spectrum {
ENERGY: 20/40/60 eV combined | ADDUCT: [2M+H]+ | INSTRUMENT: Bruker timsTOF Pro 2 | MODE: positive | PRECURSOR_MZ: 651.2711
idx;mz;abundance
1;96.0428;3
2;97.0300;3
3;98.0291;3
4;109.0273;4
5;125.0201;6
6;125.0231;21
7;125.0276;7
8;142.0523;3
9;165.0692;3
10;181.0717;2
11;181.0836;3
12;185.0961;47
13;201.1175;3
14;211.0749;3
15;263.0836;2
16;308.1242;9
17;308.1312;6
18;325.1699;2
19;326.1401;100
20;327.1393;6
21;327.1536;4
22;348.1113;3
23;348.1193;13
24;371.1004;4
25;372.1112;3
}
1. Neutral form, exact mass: 325.1314
2. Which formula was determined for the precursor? C38H39N2O8+
3. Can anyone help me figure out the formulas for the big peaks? 326.1401 C19H20NO4+, 185.0961 C13H13O+, 165.0692 C13H9+, 125.0231 C6H5O3+, 109.0273 C6H5O2+, 97.0300 C5H5O2+
4. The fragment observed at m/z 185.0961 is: C13H13O+
5. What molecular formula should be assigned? C19H19NO4
6. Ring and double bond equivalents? 11
7. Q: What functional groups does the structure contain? carboxylic acid, amide, benzene ring, furan
8. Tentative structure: O=C(O)c1ccc(CNC(=O)C2CC23CCCc2ccccc23)o1
9. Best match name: 5-[({3',4'-dihydro-2'H-spiro[cyclopropane-1,1'-naphthalen]-3-yl}formamido)methyl]furan-2-carboxylic acid
